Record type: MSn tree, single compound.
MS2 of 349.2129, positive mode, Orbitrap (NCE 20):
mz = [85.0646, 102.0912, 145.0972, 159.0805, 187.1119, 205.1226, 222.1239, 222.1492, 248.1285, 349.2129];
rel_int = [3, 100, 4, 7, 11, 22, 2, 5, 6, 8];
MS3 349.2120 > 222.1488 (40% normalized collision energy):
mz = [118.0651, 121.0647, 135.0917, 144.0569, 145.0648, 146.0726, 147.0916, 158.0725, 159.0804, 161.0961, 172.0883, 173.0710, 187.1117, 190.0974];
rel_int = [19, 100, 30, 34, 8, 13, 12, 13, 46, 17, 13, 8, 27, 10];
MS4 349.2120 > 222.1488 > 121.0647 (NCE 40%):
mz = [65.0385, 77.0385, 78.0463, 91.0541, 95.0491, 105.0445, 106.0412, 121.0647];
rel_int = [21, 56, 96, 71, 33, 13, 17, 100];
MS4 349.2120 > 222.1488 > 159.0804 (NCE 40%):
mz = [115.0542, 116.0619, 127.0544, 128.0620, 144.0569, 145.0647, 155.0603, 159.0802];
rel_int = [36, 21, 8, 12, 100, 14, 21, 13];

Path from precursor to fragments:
C19H29N2O4+ -(C6H9NO2)-> C13H20NO2+ -(C5H11NO)-> C8H9O+
C19H29N2O4+ -(C6H9NO2)-> C13H20NO2+ -(C2H9NO)-> C11H11O+
adduct: [M+H]+
formula: C19H28N2O4
smiles: O1CCC(NC(=O)NCC2(c3ccc(OC)cc3)CCOCC2)CC1
